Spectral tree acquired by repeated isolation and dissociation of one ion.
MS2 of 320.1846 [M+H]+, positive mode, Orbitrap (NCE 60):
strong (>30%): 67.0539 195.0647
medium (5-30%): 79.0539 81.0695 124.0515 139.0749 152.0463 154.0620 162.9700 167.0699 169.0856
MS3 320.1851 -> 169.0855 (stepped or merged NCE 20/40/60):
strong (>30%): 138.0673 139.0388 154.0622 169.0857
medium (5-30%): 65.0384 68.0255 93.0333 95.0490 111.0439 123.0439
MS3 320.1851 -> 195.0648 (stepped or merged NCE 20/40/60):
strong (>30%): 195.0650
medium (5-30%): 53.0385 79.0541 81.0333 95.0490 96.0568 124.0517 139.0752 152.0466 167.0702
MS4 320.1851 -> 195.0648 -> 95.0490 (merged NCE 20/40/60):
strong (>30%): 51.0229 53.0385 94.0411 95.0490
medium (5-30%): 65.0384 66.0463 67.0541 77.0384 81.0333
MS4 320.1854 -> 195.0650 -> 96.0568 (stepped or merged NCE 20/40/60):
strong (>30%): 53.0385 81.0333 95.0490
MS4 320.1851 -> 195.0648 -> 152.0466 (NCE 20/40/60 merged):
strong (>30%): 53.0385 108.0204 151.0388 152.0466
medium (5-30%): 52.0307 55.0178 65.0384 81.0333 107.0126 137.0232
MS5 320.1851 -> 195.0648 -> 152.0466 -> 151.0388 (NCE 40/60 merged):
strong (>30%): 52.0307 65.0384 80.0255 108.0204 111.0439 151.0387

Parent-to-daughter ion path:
C18H26NO4+ -(C9H13NO)-> C9H13O3+
C18H26NO4+ -(C8H15N)-> C10H11O4+ -(C4H4O3)-> C6H7O+
C18H26NO4+ -(C8H15N)-> C10H11O4+ -(C4H3O3)-> C6H8O+
C18H26NO4+ -(C8H15N)-> C10H11O4+ -(C2H3O)-> C8H8O3+ -(H)-> C8H7O3+
FORMULA: C18H25NO4
SMILES: COc1cc(C(=O)NCCC2=CCCCC2)cc(OC)c1OC
